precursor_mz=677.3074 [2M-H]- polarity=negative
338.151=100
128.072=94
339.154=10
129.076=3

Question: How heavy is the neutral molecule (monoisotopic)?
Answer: 339.1583
Question: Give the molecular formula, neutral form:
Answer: C19H21N3O3
Question: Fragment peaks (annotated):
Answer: 338.151 C19H20N3O3-, 128.072 C6H10NO2-
Question: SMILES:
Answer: C1CC(C(=O)O)CCN1C(=O)NCc1cccc(-c2ccccn2)c1
Question: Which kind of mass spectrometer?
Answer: Bruker timsTOF Pro 2
Question: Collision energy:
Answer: stepped 20/40/60 eV
Question: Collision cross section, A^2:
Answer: 249.9
